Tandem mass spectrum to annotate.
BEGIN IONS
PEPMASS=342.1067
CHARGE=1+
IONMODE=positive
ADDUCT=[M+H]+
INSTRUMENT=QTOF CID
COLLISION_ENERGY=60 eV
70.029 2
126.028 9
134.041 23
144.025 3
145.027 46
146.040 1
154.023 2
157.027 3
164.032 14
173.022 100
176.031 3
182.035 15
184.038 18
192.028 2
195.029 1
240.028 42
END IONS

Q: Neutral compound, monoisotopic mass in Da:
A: 341.0987
Q: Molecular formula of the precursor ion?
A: C15H15F3N3O3+
Q: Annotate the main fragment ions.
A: 240.028 C11H5F3NO2+; 184.038 C9H5F3N+; 145.027 C7H4F3+
Q: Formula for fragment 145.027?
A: C7H4F3+
Q: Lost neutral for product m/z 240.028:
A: C4H10N2O
Q: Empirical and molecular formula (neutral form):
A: C15H14F3N3O3
Q: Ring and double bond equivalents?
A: 9
Q: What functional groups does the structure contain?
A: amide; benzene ring; trifluoromethyl
Q: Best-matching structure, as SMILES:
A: CNC(=O)C(C)NC(=O)c1cc(-c2ccccc2C(F)(F)F)on1
